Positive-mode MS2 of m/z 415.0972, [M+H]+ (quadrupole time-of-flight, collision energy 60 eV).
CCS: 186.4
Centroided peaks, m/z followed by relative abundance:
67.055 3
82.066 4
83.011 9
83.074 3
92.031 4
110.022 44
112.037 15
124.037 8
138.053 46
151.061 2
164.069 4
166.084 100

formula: C15H21F3N2O4S2
smiles: CS(=O)(=O)c1ccc(NC2CCCN(CC(F)(F)F)C2)c(S(C)(=O)=O)c1
